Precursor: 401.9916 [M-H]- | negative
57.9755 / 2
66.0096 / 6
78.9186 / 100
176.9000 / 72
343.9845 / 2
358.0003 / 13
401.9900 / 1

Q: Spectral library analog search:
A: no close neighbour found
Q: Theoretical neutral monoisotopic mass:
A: 402.9990
Q: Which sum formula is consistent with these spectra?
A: C17H14BrN3O2S
Q: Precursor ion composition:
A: C17H13BrN3O2S-
Q: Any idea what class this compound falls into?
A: Triazoles
Q: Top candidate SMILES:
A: O=C(O)CSc1nnc(Br)n1-c1ccc(C2CC2)c2ccccc12
Q: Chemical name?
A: Lesinurad
Q: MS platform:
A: Orbitrap ID-X, MSn scans merged into one pseudo-MS2
Q: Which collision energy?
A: stepped or merged NCE 15/20/40/60
